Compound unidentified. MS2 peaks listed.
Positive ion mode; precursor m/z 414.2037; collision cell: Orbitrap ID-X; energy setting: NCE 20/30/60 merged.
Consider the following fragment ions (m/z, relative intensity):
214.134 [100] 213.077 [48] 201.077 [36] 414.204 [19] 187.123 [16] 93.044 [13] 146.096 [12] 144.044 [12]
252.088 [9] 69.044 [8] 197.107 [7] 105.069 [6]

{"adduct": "[M+H]+", "formula": "C23H23N7O", "smiles": "Cc1ccc(C)c(-n2ncc(NCc3nnc4n(C)c(=O)c5ccccc5n34)c2C)c1"}
